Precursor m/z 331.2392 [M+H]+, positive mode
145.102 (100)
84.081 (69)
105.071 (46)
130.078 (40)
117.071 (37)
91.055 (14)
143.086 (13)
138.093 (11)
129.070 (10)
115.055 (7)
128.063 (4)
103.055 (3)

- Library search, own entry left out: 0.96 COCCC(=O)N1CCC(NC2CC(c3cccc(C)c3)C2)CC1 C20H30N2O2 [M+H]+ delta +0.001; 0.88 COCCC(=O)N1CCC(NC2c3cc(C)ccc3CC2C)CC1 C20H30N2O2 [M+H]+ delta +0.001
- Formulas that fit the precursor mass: C17H31FN2O3 (+0.2 ppm), C18H35O3P (-1.4 ppm), C20H30N2O2 (+3.6 ppm), C15H31ClN6 (+6.2 ppm), C15H28F2N6 (-7.4 ppm); 13 CHNOPSFCl formulas within 10 ppm
- What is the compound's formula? C20H30N2O2
- MS2 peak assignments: 145.102 C11H13+, 143.086 C11H11+, 138.093 C8H12NO+, 130.078 C10H10+, 117.071 C9H9+, 105.071 C8H9+, 91.055 C7H7+, 84.081 C5H10N+
- Notable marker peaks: 91.055 = benzyl/tropylium; 84.081 = tetrahydropyridinium (piperidine type)
- functional_groups: amide; methoxy; secondary amine; benzene ring; piperidine
- Structure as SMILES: COCCC(=O)N1CCC(NC2CC(c3ccccc3C)C2)CC1
- Instrument: Bruker timsTOF Pro 2
- Collision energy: 40 eV
- CCS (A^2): 179.4
